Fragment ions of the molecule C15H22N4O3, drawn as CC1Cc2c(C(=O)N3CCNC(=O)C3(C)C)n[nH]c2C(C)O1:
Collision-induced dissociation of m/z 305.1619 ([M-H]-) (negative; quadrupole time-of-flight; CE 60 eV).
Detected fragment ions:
m/z,Relative,annotation
91.0209,34,
106.0410,22,C5H4N3-
107.0623,504,C6H7N2-
132.0570,999,C7H6N3-
146.0729,38,C8H8N3-
200.1198,34,C12H14N3-
201.0777,47,C10H9N4O-
202.0868,52,
227.0940,42,C12H11N4O-
228.0992,67,
Ion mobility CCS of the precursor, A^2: 178.6
